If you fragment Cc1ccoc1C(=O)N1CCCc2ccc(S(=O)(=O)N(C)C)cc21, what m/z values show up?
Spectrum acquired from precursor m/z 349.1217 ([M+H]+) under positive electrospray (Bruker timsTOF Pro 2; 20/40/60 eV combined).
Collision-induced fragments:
109.029=35.5; 128.062=11.0; 129.070=16.9; 141.067=9.3; 154.067=9.3; 156.081=52.2; 167.076=12.0; 168.081=12.7; 169.090=8.6; 175.087=7.9; 184.076=83.3; 184.113=46.0; 196.076=7.5; 197.084=7.6; 212.071=49.1; 212.107=15.0; 225.079=21.0; 240.102=42.7; 267.080=24.5; 349.122=100.0
Collision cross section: 176.6
